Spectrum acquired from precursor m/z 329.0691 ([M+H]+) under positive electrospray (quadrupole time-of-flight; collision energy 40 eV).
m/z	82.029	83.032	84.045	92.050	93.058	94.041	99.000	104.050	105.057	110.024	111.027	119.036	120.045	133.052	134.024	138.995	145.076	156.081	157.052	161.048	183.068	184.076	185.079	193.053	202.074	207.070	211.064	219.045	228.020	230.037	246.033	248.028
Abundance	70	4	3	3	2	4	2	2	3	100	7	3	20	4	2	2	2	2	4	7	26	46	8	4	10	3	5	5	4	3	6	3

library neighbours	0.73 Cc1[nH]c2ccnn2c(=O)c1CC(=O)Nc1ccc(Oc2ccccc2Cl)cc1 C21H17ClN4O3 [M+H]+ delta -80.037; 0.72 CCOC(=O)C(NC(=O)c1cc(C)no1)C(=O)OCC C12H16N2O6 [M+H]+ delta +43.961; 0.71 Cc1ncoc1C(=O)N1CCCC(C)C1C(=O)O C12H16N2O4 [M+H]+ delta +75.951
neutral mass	328.0615
candidate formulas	C17H13ClN2O3 (+1.1 ppm), C11H8N10OS (+4.6 ppm), C15H12ClF3N2O (+8.5 ppm); 95 CHNOPSFCl formulas within 10 ppm
formula	C17H13ClN2O3
fragments	184.076 C12H10NO+; 110.024 C5H4NO2+; 82.029 C4H4NO+
smiles	Cc1cc(C(=O)Nc2ccccc2Oc2ccccc2Cl)on1
